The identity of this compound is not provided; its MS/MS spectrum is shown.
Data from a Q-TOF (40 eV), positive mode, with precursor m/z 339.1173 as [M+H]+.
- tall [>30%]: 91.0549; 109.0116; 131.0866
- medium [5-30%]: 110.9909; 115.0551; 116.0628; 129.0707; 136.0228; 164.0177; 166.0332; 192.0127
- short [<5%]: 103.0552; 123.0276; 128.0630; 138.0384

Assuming [M+H]+, what neutral mass results? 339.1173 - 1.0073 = 338.1100 Da.
Candidate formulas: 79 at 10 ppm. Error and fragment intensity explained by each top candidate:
C16H19FN2O3S -0.1 ppm, 100%
C12H18N8S2 +1.3 ppm, 96%
C19H18N2O2S +3.3 ppm, 100%
Rather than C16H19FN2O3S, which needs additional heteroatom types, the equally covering C19H18N2O2S is selected (+3.3 ppm, RDBE 12).
So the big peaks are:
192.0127 C9H6NO2S+, loss of C10H13N
164.0177 C8H6NOS+, loss of C11H13NO
136.0228 C7H6NS+, loss of C12H13NO2
131.0866 C10H11+, loss of C9H8N2O2S
129.0707 C10H9+, loss of C9H10N2O2S
116.0628 C9H8+, loss of C10H11N2O2S
91.0549 C7H7+, loss of C12H12N2O2S; benzyl/tropylium
Each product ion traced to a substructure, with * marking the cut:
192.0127 *C(=O)Cc1coc(-c2cccs2)n1
164.0177 *Cc1coc(-c2cccs2)n1
131.0866 *C1CC(c2ccccc2)C1
129.0707 *C1CC(c2ccccc2)C1
Structure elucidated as O=C(Cc1coc(-c2cccs2)n1)NC1CC(c2ccccc2)C1; its formula is C19H18N2O2S.
